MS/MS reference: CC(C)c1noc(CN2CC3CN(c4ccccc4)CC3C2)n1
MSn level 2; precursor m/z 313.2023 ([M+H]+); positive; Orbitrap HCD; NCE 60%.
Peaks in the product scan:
peakList:
- [58.0648, 1000, "C3H8N+"]
- [96.0805, 35, "C6H10N+"]
- [120.0805, 270, "C8H10N+"]
- [144.0808, 24, "C10H10N+"]
- [158.0964, 57, "C11H12N+"]
